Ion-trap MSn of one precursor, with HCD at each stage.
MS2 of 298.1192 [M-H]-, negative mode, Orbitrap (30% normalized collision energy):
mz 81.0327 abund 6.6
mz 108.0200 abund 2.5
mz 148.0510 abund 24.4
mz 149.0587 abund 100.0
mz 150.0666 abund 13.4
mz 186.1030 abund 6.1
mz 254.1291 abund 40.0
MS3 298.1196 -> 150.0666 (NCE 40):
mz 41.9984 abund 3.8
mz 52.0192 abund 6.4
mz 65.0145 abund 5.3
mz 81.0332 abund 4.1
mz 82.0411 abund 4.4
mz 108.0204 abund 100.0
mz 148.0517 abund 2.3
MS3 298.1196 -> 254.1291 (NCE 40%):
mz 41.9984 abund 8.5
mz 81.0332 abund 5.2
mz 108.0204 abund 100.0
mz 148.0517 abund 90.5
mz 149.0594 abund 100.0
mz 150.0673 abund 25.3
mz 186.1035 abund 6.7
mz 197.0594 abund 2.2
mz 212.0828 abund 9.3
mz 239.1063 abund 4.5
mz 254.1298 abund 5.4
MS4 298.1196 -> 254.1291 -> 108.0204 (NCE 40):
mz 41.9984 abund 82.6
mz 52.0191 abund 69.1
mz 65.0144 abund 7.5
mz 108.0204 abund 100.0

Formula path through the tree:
C16H16N3O3- -(C9H8O2)-> C7H8N3O-
C16H16N3O3- -(CO2)-> C15H16N3O- -(C11H14)-> C4H2N3O-
Q: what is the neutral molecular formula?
C16H17N3O3
Connectivity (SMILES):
CC(c1ccccc1)n1ccc(NC(=O)C2(C(=O)O)CC2)n1
